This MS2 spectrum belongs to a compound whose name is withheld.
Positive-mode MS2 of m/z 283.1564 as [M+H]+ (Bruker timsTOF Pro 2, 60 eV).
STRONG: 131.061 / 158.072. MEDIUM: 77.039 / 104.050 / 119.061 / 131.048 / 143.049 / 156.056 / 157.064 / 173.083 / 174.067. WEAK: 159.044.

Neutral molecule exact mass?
282.1481
Which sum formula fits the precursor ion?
C16H19N4O+
Peak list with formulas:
173.083 C9H9N4+; 131.061 C8H7N2+; 119.061 C7H7N2+; 77.039 C6H5+
Fragment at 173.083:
C9H9N4+
What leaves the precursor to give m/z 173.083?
C7H10O
Which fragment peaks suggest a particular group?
77.039 = phenyl
Determine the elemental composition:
C16H18N4O
How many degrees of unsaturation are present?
10
Present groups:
benzene ring, imidazole
Structural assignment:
Cc1cc(-c2noc(C(C)(C)C3CC3)n2)cc2nc[nH]c12
Any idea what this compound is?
5-[5-(2-cyclopropylpropan-2-yl)-1,2,4-oxadiazol-3-yl]-7-methyl-1H-1,3-benzodiazole
